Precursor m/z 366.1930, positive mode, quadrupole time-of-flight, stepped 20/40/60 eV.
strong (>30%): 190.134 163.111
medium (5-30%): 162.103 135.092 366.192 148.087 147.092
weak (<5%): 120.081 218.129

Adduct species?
[M+H]+
Formula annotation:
C20H23N5O2
What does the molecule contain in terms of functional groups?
amide, lactam, tertiary amine, benzene ring, pyrimidine
Proposed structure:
CCc1ncc2c(n1)CN(C(C)C(=O)N1CC(=O)Nc3ccccc31)CC2
